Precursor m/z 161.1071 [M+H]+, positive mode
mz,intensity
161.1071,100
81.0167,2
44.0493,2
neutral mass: 160.1000
formula: C10H12N2
precursor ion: C10H13N2+
smiles: c1ccc(CC2=NCCN2)cc1
instrument: Orbitrap ID-X
collision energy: NCE 20%
